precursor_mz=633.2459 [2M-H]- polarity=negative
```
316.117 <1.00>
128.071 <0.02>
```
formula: C17H19NO5
groups: carboxylic acid, amide, methoxy, benzene ring, piperidine, furan
smiles: COc1ccc2c(CC(=O)N3CCCCC3C(=O)O)coc2c1
instrument: Bruker timsTOF Pro 2
collision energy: 20 eV
ccs: 240.9
